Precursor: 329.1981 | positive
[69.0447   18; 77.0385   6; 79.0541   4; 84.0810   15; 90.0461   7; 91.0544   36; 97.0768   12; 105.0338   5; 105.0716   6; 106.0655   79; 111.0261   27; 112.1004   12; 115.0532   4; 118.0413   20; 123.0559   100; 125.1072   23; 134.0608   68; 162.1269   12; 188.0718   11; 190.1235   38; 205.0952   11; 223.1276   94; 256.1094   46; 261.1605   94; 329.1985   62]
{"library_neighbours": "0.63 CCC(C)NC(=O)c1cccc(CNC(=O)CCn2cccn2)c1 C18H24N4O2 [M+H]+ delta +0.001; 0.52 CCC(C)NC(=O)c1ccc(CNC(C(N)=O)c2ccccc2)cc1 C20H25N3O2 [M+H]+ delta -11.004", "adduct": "[M+H]+", "candidate_formulas": "C18H24N4O2 (+2.7 ppm), C11H21FN10O (+7.4 ppm), C12H29ClN4O4 (+9.4 ppm); 29 CHNOPSFCl formulas within 10 ppm", "formula": "C18H24N4O2", "fragments": "261.1605 C15H21N2O2+, 256.1094 C14H14N3O2+, 134.0608 C8H8NO+, 123.0559 C6H7N2O+, 106.0655 C7H8N+", "diagnostic_ions": "91.0544 = benzyl/tropylium", "smiles": "c1ccnn1CCC(=O)NCc1ccc(C(=O)NC(C)CC)cc1", "name": "N-(butan-2-yl)-4-{[3-(1H-pyrazol-1-yl)propanamido]methyl}benzamide", "instrument": "Bruker timsTOF Pro 2", "collision_energy": "20/40/60 eV combined", "ccs": "183.7"}
